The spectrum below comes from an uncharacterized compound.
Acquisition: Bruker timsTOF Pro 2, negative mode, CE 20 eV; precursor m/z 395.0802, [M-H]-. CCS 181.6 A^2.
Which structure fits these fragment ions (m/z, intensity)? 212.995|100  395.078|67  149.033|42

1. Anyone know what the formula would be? C17H15F3N4O2S
2. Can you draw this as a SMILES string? Cn1cc(S(=O)(=O)N2CC=C(c3ccc(C#N)cc3)CC2)c(C(F)(F)F)n1
